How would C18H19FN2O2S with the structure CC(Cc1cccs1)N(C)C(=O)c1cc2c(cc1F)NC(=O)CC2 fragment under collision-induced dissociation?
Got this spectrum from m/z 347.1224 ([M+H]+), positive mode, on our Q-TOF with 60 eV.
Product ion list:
HIGH (> 30 %): 97.0108 [C5H5S+] 192.0459 [C10H7FNO2+]
MID (5–30 %): 91.0546 [C7H7+] 109.0451 [C7H6F+] 122.0406 [C7H5FN+] 125.0425 [C7H9S+] 136.0561 [C8H7FN+] 150.0354 [C8H5FNO+] 164.0507 [C9H7FNO+]
LOW (≤ 5 %): 81.0693 123.0234 124.0556 [C7H7FN+] 135.0487
